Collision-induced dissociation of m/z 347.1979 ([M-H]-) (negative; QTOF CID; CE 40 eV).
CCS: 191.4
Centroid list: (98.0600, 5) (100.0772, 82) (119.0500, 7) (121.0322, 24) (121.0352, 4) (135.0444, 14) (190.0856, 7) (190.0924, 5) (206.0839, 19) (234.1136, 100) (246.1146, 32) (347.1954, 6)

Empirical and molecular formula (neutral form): C19H28N2O4. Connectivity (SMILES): CC(C)(C)C(=O)NCCC(=O)NC(C)(C)c1ccc2c(c1)OCCO2.
